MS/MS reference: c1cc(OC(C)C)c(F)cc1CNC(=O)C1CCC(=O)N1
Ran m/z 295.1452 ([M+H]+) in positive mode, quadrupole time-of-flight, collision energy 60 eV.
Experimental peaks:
125.040 (100) [C7H6FO+], 77.038 (72) [C6H5+], 105.033 (7) [C7H5O+], 153.067 (4), 84.045 (4) [C4H6NO+]
